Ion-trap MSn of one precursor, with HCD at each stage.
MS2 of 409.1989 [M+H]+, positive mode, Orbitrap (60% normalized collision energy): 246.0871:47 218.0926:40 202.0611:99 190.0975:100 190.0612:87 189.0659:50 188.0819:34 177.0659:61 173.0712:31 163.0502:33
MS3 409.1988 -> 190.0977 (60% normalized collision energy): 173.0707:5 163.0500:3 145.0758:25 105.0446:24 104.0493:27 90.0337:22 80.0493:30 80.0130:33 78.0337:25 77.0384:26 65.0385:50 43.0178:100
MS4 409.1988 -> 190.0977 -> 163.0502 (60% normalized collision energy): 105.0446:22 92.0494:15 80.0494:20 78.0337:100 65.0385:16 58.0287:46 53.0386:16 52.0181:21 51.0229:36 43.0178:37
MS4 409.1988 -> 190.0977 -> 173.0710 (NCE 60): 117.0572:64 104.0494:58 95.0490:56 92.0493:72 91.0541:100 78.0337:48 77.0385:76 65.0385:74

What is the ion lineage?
C21H25N6O3+ -(C11H13N3O2)-> C10H12N3O+ -(H3N)-> C10H9N2O+
1. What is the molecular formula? C21H24N6O3
2. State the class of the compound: Organoheterocyclic compounds > Diazinanes > Piperazines
3. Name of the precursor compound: 4-{6-METHYL-5-[4-(PYRIDIN-2-YL)PIPERAZINE-1-CARBONYL]FURO[2,3-D]PYRIMIDIN-4-YL}MORPHOLINE
4. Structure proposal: Cc1oc2ncnc(N3CCOCC3)c2c1C(=O)N1CCN(c2ccccn2)CC1
